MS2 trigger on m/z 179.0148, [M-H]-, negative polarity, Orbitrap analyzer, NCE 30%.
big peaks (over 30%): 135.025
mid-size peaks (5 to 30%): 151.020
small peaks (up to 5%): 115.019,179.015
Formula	C9H5FO3
Fragments	151.020 C8H4FO2-; 135.025 C8H4FO-; 115.019 C8H3O-
Smiles	O=C(O)c1coc2ccc(F)cc12
